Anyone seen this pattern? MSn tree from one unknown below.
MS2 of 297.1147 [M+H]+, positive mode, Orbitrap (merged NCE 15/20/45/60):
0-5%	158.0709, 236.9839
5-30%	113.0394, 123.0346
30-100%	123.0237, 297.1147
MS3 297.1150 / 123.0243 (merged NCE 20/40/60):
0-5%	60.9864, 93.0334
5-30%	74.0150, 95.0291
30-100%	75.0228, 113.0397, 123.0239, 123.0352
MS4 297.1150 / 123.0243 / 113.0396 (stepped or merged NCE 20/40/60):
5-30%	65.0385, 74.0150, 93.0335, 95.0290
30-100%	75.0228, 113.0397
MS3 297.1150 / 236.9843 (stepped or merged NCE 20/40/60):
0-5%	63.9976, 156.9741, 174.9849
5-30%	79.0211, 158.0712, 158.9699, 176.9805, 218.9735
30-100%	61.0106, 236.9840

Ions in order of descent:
C16H14FN4O+, minus C9H10N4 gives C7H4FO+
Formula	C16H13FN4O
Smiles	Cn1cnc(-c2cccc(NC(=O)c3ccc(F)cc3)c2)n1
